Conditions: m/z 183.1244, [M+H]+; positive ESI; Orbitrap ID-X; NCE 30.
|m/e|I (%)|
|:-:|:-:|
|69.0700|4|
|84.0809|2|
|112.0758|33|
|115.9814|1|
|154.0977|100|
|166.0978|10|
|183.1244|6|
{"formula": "C8H14N4O", "neutral_losses": "H3N (ammonia) to 166.0978", "smiles": "NCc1nnc(N2CCCCC2)o1"}
